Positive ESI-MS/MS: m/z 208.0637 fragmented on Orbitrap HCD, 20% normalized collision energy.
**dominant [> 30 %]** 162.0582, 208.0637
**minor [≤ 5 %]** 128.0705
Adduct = [M+H]+
Formula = C7H13NO4S
Precursor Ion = C7H14NO4S+
Groups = carboxylic acid, sulfone, tertiary amine
Smiles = CN(CC(=O)O)C1CCS(=O)(=O)C1
